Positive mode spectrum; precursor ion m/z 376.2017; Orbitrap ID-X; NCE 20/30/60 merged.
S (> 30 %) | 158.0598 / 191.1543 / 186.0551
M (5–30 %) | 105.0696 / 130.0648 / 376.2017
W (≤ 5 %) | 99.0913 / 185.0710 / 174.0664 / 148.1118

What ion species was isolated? [M+H]+. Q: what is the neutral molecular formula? C23H25N3O2. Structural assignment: O=C(Cc1cc2ccccc2[nH]c1=O)N1CCN(CCc2ccccc2)CC1.
